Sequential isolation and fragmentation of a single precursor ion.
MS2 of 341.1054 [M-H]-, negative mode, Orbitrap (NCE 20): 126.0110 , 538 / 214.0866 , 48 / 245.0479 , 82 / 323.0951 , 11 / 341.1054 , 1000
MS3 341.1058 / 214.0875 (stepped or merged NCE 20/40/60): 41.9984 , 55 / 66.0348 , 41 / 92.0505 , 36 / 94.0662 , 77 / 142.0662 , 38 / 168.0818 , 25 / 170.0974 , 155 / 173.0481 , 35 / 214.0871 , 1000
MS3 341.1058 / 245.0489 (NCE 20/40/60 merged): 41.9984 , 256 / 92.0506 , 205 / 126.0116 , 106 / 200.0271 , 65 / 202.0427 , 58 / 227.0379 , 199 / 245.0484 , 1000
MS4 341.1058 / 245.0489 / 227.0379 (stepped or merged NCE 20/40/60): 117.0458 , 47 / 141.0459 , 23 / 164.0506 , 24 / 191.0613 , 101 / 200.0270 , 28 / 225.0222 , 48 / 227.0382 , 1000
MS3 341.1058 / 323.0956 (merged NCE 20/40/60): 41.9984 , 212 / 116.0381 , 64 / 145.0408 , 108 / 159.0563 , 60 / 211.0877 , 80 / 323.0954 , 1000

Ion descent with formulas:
C19H18ClN2O2-, minus C6H6ClN gives C13H12NO2-
C19H18ClN2O2-, minus C6H8O gives C13H10ClN2O-, minus H2O gives C13H8ClN2-
C19H18ClN2O2-, minus H2O gives C19H16ClN2O-
- Best-fit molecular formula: C19H19ClN2O2
- Give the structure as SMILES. O=C(Nc1ccc(Cl)cc1)c1ccccc1NC(=O)C1CCCC1
